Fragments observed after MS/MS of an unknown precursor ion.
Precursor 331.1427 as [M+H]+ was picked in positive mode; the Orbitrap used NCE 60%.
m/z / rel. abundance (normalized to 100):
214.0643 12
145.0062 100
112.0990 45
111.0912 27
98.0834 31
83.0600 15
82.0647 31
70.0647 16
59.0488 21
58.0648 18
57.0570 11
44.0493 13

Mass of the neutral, [M+H]+ basis: 331.1427 - 1.0073 = 330.1354 Da
Mass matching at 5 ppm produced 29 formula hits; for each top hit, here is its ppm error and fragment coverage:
C14H15FN8O +0.4 ppm, 71%
C10H20F2N4O6 +1.0 ppm, 71%
C13H22N4O4S -2.3 ppm, 100%
C12H25F2N2O2PS +3.6 ppm, 96%
C21H18N2O2 -4.3 ppm, 71%
Fragments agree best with C13H22N4O4S, which has 5 rings plus double bonds and a -2.3 ppm error.
Fragments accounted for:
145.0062 C4H5N2O2S+, loss of C9H18N2O2
112.0990 C6H12N2+, loss of C7H11N2O4S
111.0912 C6H11N2+, loss of C7H12N2O4S
98.0834 C5H10N2+, loss of C8H13N2O4S
82.0647 C5H8N+, loss of C8H15N3O4S
59.0488 C3H7O+, loss of C10H16N4O3S
58.0648 C3H8N+, loss of C10H15N3O4S
Verdict: CCOCC(=O)N1CCCN(S(=O)(=O)c2cnn(C)c2)CC1 (formula C13H22N4O4S).
